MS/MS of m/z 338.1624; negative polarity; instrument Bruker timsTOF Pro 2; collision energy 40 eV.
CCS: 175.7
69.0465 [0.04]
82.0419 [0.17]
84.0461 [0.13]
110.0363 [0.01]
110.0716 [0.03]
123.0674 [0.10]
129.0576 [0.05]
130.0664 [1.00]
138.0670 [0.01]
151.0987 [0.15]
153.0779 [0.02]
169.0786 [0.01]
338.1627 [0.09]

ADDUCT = [M-H]-
FORMULA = C18H21N5O2
PRECURSOR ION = C18H20N5O2-
NAME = 3-[2-(4-ethyl-4H-1,2,4-triazol-3-yl)morpholine-4-carbonyl]-2-methyl-1H-indole
SMILES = CCn1cnnc1C1CN(C(=O)c2c(C)[nH]c3ccccc23)CCO1
